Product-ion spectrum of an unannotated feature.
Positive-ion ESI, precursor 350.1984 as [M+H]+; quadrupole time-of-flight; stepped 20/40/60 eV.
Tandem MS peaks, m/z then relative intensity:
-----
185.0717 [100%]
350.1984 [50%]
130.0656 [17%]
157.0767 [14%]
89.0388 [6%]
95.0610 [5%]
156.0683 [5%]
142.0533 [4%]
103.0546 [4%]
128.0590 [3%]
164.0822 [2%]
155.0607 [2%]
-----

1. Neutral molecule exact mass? 349.1903
2. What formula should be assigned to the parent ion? C20H24N5O+
3. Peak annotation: 185.0717 C11H9N2O+; 157.0767 C10H9N2+; 130.0656 C9H8N+; 95.0610 C5H7N2+; 89.0388 C7H5+
4. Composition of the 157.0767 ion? C10H9N2+
5. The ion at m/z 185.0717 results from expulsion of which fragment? C9H15N3
6. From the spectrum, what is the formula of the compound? C20H23N5O
7. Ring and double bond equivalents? 12
8. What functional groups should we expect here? amide; benzene ring; piperidine; pyrazole
9. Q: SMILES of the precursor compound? Cc1cc(C(=O)N2CCC(c3c[nH]nc3C)CC2)ccc1-n1cccn1
